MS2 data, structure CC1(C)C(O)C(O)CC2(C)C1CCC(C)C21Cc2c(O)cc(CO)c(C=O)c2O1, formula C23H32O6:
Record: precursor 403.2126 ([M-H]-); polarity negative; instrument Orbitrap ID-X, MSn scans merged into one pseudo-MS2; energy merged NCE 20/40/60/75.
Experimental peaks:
55.0188	137	C3H3O-
77.0396	31	C6H5-
93.0345	36	C6H5O-
105.0346	43	C7H5O-
106.0424	58	C7H6O-
107.0502	321	C7H7O-
121.0295	125	C7H5O2-
122.0373	55	C7H6O2-
123.0451	244	C7H7O2-
133.0294	35	C8H5O2-
137.0243	155	C7H5O3-
149.0244	68	C8H5O3-
150.0321	41	C8H6O3-
151.0400	949	C8H7O3-
152.0478	35	C8H8O3-
177.0190	31	C9H5O4-
179.0347	999	C9H7O4-
180.0426	68	C9H8O4-
375.2154	31
403.2102	856
